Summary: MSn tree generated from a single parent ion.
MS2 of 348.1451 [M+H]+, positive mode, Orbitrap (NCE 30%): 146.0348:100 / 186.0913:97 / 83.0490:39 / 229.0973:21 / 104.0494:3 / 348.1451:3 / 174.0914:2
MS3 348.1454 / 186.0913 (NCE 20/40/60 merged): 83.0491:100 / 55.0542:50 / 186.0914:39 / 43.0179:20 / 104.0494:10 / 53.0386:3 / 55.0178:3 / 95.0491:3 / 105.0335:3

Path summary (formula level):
C19H18N5O2+, minus C7H6N4O gives C12H12NO+
{"formula": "C19H17N5O2", "smiles": "Cc1oc(-c2ccccc2)nc1CCNC(=O)c1cnn2ccncc12"}
